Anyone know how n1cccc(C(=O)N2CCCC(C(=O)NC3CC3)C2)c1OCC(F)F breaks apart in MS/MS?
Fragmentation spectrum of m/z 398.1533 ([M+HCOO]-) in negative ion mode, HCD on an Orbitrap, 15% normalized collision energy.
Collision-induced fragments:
44.9977/100; 332.1412/4 C17H19FN3O3-; 352.1470/6 C17H20F2N3O3-
